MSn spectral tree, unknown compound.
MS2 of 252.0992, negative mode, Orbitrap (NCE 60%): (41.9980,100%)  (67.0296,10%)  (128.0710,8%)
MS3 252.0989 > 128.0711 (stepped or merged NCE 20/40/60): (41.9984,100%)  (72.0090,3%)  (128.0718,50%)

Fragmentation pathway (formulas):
C11H14N3O4- -(C5H4N2O2)-> C6H10NO2-
1. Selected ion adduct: [M-H]-
2. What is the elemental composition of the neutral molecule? C11H15N3O4
3. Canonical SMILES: O=C(O)Cn1cc(NC(=O)C2CCCCO2)cn1
